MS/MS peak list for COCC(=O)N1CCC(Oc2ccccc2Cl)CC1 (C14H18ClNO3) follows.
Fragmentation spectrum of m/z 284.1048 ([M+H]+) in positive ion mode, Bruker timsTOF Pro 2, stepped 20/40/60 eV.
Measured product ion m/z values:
84.081 / 18 "C5H10N+"
96.081 / 37 "C6H10N+"
98.097 / 42 "C6H12N+"
102.055 / 32 "C4H8NO2+"
128.107 / 50 "C7H14NO+"
156.102 / 74 "C8H14NO2+"
224.084 / 22 "C12H15ClNO+"
284.105 / 100 "C14H19ClNO3+"
